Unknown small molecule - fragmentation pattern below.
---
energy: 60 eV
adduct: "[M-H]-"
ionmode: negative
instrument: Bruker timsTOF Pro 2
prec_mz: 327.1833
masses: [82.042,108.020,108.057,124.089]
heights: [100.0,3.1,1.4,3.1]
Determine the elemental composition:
C18H24N4O2
Structure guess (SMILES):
CC(=O)NC(CC(=O)Nc1ccnn1C(C)C)c1ccc(C)cc1
